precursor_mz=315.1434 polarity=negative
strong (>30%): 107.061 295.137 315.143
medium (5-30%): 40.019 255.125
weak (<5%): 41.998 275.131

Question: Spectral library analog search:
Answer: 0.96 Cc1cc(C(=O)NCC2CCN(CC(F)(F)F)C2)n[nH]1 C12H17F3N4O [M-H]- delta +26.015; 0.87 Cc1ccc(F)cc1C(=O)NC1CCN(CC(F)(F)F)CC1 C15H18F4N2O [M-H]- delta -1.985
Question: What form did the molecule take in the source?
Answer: [M-H]-
Question: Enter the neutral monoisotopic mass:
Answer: 316.1511
Question: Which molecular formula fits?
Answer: C14H19F3N4O
Question: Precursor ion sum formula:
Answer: C14H18F3N4O-
Question: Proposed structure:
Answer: C1C(NC(=O)c2cnc(C)nc2C)CCCN1CC(F)(F)F
Question: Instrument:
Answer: Orbitrap ID-X, MSn scans merged into one pseudo-MS2
Question: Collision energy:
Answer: NCE 20/30/40/60 merged
